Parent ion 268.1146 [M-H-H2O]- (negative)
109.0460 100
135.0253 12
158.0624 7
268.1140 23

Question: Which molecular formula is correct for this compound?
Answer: C17H18FNO2
Question: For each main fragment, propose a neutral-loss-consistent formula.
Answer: 158.0624 C10H8NO-, 135.0253 C8H4FO-, 109.0460 C7H6F-
Question: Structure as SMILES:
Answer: O=C(Cc1ccc(F)cc1)NCC(O)Cc1ccccc1
Question: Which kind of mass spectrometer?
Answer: Bruker timsTOF Pro 2
Question: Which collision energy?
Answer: 20/40 eV combined
Question: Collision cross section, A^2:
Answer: 168.4
